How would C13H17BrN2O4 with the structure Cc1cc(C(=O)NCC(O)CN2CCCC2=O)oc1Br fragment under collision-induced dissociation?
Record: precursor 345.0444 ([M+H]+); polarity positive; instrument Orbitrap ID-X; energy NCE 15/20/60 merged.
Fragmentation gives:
# Large, >30%
186.9390 [C6H4BrO2+], 124.0754 [C7H10NO+], 327.0338 [C13H16BrN2O3+], 241.9811 [C9H9BrNO2+], 98.0598 [C5H8NO+], 96.0805 [C6H10N+]
# Medium, 5-30%
69.0332 [C4H5O+], 70.0648 [C4H8N+], 130.9489 [C4H4Br+], 56.0493 [C3H6N+], 345.0442 [C13H18BrN2O4+], 86.0597 [C4H8NO+]
